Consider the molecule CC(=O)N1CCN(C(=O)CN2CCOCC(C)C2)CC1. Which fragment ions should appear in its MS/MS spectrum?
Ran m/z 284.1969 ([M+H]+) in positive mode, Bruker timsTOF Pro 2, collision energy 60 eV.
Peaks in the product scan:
moderate (5-30%):
70.066 [C4H8N+] 71.074 [C4H9N+] 86.061 [C4H8NO+] 96.082 [C6H10N+] 98.097 [C6H12N+] 99.068 [C5H9NO+]
intense (30-100%):
72.082 [C4H10N+] 128.108 [C7H14NO+]
CCS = 162.8
